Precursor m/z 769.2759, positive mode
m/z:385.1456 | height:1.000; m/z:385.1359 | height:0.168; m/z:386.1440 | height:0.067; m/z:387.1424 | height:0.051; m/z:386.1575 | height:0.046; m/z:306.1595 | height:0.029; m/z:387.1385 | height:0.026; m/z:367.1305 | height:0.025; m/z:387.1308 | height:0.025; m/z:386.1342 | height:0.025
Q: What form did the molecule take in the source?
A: [2M+H]+
Q: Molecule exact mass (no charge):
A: 384.1355
Q: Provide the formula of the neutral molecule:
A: C17H24N2O6S
Q: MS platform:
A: Bruker timsTOF Pro 2
Q: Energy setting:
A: 20 eV
